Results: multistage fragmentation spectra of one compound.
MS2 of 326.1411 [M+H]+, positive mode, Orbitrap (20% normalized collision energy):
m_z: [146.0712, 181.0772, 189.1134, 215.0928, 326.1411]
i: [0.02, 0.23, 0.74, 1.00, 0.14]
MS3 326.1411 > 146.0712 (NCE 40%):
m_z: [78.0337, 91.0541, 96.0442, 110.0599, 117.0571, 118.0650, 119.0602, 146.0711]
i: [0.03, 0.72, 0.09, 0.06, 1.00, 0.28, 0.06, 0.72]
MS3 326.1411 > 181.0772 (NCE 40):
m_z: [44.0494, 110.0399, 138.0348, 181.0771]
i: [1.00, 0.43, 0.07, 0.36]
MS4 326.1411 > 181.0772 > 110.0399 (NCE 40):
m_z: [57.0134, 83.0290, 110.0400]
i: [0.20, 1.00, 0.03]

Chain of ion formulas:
C17H17FN5O+ -(C9H9FN2O)-> C8H8N3+
C17H17FN5O+ -(C8H7N3)-> C9H10FN2O+ -(C3H5NO)-> C6H5FN+
Which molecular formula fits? C17H16FN5O
What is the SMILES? O=C(NCCn1ccc(-c2ccccn2)n1)Nc1ccc(F)cc1
